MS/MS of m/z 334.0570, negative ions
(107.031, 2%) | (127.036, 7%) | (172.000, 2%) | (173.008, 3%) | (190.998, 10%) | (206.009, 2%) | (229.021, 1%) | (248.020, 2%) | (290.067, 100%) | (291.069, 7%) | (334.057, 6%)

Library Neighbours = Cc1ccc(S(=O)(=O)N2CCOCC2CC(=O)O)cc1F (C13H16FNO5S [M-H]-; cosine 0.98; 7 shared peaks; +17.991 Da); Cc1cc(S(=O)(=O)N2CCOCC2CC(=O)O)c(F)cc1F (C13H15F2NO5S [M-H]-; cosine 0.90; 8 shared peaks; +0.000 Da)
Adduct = [M-H]-
Neutral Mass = 335.0639
Formula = C13H15F2NO5S
Fragments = 290.067 C12H14F2NO3S-, 190.998 C7H5F2O2S-, 173.008 C7H6FO2S-, 127.036 C7H5F2-
Smiles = c1(C(F)F)cccc(S(=O)(=O)N2CCOCC2CC(=O)O)c1
Name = 2-{4-[3-(difluoromethyl)benzenesulfonyl]morpholin-3-yl}acetic acid
Instrument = Bruker timsTOF Pro 2
Collision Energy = 20/40/60 eV combined
Ccs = 173.0
